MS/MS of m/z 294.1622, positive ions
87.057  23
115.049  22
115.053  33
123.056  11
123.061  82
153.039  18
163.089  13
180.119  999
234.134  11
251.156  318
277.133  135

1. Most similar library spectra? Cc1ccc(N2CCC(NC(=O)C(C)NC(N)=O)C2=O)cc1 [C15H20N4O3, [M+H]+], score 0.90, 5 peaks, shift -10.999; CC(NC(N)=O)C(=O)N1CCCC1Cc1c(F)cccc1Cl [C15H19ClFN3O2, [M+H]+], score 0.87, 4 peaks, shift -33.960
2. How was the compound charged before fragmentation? [M+H]+
3. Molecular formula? C15H20FN3O2
4. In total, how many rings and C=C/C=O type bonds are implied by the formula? 7
5. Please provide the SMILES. C1(N(CCc2cccc(F)c2)C(=O)C(C)NC(N)=O)CC1
6. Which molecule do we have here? 2-(carbamoylamino)-N-cyclopropyl-N-[2-(3-fluorophenyl)ethyl]propanamide
7. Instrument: Bruker timsTOF Pro 2
8. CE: 20 eV
9. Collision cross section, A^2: 162.5
